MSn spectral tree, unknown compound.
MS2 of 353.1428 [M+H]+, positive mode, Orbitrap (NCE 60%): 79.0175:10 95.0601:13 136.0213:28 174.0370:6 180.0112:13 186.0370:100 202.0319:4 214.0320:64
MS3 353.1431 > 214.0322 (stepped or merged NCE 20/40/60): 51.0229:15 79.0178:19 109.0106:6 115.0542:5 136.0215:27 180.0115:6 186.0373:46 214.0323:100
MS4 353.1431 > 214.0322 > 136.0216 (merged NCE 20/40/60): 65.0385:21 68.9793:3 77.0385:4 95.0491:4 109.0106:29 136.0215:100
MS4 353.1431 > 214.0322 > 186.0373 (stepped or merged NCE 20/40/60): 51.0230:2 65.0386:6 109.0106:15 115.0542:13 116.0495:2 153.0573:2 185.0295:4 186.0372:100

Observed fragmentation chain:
C19H21N4OS+ -(C7H13N3)-> C12H8NOS+ -(C5H2O)-> C7H6NS+
C19H21N4OS+ -(C7H13N3)-> C12H8NOS+ -(CO)-> C11H8NS+
Formula: C19H20N4OS
Smiles: Cc1[nH]ncc1CCCNCc1ccc(-c2nc3ccccc3s2)o1
